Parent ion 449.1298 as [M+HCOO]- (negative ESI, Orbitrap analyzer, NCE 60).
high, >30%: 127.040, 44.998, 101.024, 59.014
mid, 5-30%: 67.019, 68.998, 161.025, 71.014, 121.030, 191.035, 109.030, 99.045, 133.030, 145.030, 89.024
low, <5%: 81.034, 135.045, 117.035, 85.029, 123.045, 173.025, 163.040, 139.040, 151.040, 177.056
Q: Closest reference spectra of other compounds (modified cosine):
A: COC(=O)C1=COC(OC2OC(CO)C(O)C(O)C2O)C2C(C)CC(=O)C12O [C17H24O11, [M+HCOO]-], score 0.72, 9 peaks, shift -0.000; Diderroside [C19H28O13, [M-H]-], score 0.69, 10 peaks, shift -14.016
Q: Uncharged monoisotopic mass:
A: 404.1319
Q: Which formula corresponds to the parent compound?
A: C17H24O11
Q: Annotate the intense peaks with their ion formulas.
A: 161.025 C9H5O3-; 127.040 C6H7O3-; 101.024 C4H5O3-; 71.014 C3H3O2-; 68.998 C3HO2-; 67.019 C4H3O-; 59.014 C2H3O2-; 44.998 CHO2-
Q: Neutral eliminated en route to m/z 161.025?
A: C9H20O10
Q: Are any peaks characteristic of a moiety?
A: 59.014 = acetate or sugar cross-ring ion
Q: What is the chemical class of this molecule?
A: Lipids and lipid-like molecules > Prenol lipids > Terpene glycosides
Q: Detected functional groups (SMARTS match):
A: ester; alcohol; methoxy; glycoside
Q: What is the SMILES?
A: COC(=O)C1=COC(OC2OC(CO)C(O)C(O)C2O)C2C1C=CC2(O)CO
Q: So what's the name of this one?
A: Gardenoside
Q: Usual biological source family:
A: Rubiaceae
